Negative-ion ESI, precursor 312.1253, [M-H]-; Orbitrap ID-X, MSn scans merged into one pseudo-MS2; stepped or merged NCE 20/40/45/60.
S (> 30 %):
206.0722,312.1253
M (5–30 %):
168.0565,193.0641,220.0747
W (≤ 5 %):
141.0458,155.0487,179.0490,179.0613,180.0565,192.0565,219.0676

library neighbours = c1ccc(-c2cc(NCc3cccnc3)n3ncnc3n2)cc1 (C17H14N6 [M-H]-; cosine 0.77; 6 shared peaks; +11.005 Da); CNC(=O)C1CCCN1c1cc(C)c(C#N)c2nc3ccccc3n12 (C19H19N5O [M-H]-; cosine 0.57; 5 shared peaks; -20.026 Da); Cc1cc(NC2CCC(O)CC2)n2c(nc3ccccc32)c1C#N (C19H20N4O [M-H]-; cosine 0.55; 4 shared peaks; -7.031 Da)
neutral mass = 313.1327
formula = C19H15N5
groups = nitrile, benzene ring, pyridine, imidazole
smiles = Cc1cc(NCc2ccccn2)n2c(nc3ccccc32)c1C#N
